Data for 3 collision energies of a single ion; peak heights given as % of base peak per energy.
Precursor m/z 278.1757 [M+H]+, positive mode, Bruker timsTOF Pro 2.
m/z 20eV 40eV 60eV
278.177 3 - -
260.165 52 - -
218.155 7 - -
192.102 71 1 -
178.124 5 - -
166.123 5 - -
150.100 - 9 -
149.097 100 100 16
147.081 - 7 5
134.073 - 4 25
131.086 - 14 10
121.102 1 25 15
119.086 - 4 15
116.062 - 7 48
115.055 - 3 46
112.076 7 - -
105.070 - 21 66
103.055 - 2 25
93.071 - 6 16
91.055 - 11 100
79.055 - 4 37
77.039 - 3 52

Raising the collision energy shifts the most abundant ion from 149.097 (C10H13O+) to 91.055 (C7H7+).
Label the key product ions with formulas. 260.165 C16H22NO2+; 192.102 C11H14NO2+; 149.097 C10H13O+; 134.073 C9H10O+; 131.086 C10H11+; 121.102 C9H13+; 119.086 C9H11+; 116.062 C9H8+
Assigned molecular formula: C16H23NO3
Predicted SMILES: Cc1cc(CCNC(=O)CC2(O)CCC2)cc(C)c1O
